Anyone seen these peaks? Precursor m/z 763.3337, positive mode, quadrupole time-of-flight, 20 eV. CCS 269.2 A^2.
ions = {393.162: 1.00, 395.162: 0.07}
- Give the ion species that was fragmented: [2M+Na]+
- Empirical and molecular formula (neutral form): C18H27FN2O3S
